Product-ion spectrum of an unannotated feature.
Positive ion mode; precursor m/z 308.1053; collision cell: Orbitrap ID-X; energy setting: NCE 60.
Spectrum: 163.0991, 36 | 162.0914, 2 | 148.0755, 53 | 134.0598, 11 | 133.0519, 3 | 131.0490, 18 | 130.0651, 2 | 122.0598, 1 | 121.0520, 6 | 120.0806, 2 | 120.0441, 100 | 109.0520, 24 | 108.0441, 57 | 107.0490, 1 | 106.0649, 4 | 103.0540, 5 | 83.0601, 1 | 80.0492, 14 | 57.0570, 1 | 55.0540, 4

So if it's [M+H]+, the molecule itself is 308.1053 - 1.0073 = 307.0980 Da.
Of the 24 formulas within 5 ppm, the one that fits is C14H17N3O3S (-3.4 ppm, RDBE 8).
Interpreting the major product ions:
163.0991 C10H13NO+, loss of C4H5N2O2S
148.0755 C9H10NO+, loss of C5H8N2O2S
134.0598 C8H8NO+, loss of C6H10N2O2S
131.0490 C9H7O+, loss of C5H11N3O2S
121.0520 C7H7NO+, loss of C7H11N2O2S
120.0441 C7H6NO+, loss of C7H12N2O2S
109.0520 C6H7NO+, loss of C8H11N2O2S
108.0441 C6H6NO+, loss of C8H12N2O2S
80.0492 C5H6N+, loss of C9H12N2O3S
Bond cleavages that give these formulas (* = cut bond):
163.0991 *N1CC(CC)Oc2ccccc21
148.0755 *CC1CN(*)c2ccccc2O1
134.0598 *C1CN(*)c2ccccc2O1
131.0490 *c1ccccc1OC(*)CC
Result: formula C14H17N3O3S, SMILES S(=O)(=O)(c1cn(C)cn1)N1CC(CC)Oc2ccccc21
